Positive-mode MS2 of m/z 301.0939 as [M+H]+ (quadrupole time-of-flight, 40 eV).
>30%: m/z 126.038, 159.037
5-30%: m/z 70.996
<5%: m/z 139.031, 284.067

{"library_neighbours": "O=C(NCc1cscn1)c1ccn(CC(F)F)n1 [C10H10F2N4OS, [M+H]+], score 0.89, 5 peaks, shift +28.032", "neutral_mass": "300.0856", "candidate_formulas": "C11H21FO4S2 (+0.3 ppm), C12H17N2O5P (-2.9 ppm), C12H14F2N4OS (+3.3 ppm), C7H17FN6O2S2 (+9.3 ppm); 48 CHNOPSFCl formulas within 10 ppm", "formula": "C12H14F2N4OS", "fragments": "159.037 C6H5F2N2O+", "smiles": "CCc1nc(CNC(=O)c2ccn(CC(F)F)n2)cs1"}
